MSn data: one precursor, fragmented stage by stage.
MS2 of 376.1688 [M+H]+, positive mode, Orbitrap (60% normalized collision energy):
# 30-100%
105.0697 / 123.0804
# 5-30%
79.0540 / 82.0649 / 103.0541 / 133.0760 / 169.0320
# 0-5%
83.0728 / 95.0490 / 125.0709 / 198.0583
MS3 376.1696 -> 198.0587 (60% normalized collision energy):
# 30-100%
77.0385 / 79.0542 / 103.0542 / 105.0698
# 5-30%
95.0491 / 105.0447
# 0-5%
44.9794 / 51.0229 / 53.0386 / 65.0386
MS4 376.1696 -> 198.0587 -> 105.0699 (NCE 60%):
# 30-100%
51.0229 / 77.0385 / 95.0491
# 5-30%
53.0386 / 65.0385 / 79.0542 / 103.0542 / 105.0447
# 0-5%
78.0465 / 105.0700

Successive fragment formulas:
C19H26N3O3S+ -(C10H14N2O)-> C9H12NO2S+ -(CH3NO2S)-> C8H9+
1. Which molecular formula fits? C19H25N3O3S
2. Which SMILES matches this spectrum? Cc1ccc(C)c(S(=O)(=O)N2CCCC(Oc3cc(C)nc(C)n3)C2)c1
